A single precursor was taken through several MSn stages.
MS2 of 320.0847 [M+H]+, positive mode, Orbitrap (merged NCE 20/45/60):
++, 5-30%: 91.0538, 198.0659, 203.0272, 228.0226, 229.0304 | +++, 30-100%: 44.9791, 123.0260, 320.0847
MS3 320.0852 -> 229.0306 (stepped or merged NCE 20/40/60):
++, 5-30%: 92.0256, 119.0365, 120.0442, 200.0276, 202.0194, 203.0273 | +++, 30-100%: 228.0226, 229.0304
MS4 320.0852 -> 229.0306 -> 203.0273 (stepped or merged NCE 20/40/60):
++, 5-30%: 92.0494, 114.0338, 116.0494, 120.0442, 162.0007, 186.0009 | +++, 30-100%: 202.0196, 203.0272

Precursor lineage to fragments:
C18H14N3OS+ -(C7H7)-> C11H7N3OS+ -(CN)-> C10H7N2OS+
Suggest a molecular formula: C18H13N3OS. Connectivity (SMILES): O=c1c2ccccc2nc2ccc(SCc3ccccc3)nn12.
